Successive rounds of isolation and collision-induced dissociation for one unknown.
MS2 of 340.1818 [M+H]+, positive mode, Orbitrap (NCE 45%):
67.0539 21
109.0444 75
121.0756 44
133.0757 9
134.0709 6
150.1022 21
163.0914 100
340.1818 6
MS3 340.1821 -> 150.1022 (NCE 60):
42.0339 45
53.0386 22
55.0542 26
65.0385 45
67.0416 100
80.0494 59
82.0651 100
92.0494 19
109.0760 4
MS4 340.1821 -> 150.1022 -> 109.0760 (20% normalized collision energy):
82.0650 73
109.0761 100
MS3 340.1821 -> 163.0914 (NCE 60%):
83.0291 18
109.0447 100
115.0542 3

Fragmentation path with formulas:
C20H23FN3O+ -(C12H11FO)-> C8H12N3+ -(C2H3N)-> C6H9N2+
C20H23FN3O+ -(C9H11N3O)-> C11H12F+
Q: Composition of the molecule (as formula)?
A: C20H22FN3O
Q: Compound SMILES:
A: Cc1ncc2c(n1)CCN(C(=O)C1(c3cccc(F)c3)CCCC1)C2
